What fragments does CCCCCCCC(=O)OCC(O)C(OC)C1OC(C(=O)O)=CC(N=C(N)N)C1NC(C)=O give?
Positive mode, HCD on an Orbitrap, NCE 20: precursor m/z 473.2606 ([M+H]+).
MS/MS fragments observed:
# Tall [> 30 %]
60.0556
# Medium [5–30 %]
179.0344 182.0454 473.2627
